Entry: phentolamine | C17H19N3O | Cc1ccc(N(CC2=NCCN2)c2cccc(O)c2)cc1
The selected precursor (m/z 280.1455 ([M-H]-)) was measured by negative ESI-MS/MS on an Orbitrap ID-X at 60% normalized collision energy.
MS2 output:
mass	RelativeIntensity
65.0139	11
65.9979	4
80.0263	3
91.0184	4
92.0135	13
108.0448	3
120.0449	17
132.0449	9
133.0400	47
134.0605	5
181.0524	6
195.0686	7
196.0761	100
197.0843	3
